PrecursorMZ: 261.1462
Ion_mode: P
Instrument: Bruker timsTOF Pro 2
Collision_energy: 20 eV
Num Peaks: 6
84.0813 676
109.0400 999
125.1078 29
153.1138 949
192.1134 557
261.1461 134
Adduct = [M+H]+
Formula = C12H16N6O
Smiles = Cc1[nH]ncc1C(=O)N1CCCC(n2ccnn2)C1
